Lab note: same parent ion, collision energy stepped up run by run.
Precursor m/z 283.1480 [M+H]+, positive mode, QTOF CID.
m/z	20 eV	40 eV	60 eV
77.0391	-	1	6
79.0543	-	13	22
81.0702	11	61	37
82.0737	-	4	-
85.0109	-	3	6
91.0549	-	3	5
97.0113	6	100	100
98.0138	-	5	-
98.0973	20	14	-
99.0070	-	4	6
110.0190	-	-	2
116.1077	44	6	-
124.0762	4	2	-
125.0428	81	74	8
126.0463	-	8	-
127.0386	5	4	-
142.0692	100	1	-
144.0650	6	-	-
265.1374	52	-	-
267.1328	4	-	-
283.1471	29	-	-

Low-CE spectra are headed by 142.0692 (C7H12NS+); high-CE spectra are headed by 97.0113 (C5H5S+).
What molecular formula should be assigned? C14H22N2O2S. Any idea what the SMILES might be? CC(CNC(=O)NCC1CCC(O)C1)c1ccsc1. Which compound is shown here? 3-[(3-hydroxycyclopentyl)methyl]-1-[2-(thiophen-3-yl)propyl]urea.
